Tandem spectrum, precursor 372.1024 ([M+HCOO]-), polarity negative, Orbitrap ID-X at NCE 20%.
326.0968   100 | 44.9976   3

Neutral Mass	327.1041
Candidate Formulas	C17H17N3O2S (+0.2 ppm), C8H19FN7O2PS (-0.2 ppm), C15H11F2N7 (-0.6 ppm), C12H18ClN7S (+2.8 ppm), C15H22NO3PS (-4.9 ppm); 29 CHNOPSFCl formulas within 5 ppm
Formula	C17H17N3O2S
Fragments	326.0968 C17H16N3O2S-
Smiles	CC(=O)Nc1ccc(C2=NN(C(C)=O)C(c3cccs3)C2)cc1
